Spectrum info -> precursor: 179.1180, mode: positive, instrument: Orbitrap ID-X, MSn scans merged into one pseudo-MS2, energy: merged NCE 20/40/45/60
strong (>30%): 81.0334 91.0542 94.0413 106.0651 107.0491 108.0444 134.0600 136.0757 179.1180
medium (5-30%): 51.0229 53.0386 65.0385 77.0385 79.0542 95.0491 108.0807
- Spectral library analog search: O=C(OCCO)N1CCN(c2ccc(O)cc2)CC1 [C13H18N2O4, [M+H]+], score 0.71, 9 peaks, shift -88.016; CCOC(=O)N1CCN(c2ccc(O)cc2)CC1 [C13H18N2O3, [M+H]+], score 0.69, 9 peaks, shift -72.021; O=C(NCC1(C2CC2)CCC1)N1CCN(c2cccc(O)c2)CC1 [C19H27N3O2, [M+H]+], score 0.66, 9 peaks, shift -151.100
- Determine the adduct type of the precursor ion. [M+H]+
- Composition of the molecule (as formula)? C10H14N2O
- Fragment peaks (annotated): 136.0757 C8H10NO+; 134.0600 C8H8NO+; 108.0444 C6H6NO+; 107.0491 C7H7O+; 106.0651 C7H8N+; 94.0413 C6H6O+; 79.0542 C6H7+; 65.0385 C5H5+
- Which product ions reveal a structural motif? 77.0385 = phenyl
- Deduced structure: c1cc(O)ccc1N1CCNCC1
- Best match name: 1-(4-Hydroxyphenyl)piperazine
